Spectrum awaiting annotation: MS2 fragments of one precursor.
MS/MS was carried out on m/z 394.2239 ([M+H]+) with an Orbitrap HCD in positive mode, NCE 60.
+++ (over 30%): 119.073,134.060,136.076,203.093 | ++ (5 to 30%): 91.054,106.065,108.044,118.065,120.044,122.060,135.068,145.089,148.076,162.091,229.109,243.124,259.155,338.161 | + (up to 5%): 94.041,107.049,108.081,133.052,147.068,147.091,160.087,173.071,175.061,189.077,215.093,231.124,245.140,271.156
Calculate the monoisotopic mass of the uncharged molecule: 393.2165. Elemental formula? C22H27N5O2. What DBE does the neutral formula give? 12. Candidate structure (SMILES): CCC(C)n1ncn(-c2ccc(N3CCN(c4ccc(O)cc4)CC3)cc2)c1=O.
